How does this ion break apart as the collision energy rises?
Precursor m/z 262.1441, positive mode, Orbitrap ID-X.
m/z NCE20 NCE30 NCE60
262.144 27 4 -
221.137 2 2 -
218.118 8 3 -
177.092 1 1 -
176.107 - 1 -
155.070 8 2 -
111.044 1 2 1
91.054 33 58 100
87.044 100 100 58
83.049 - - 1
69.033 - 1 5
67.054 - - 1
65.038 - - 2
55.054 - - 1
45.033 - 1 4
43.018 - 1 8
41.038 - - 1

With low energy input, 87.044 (C4H7O2+) is the prominent product ion; with high energy input, 91.054 (C7H7+) is.
Adduct	[M+H]+
Fragments	91.054 C7H7+, 87.044 C4H7O2+
Formula	C15H19NO3
Smiles	CC1(C2(C(=O)NCc3ccccc3)CC2)OCCO1
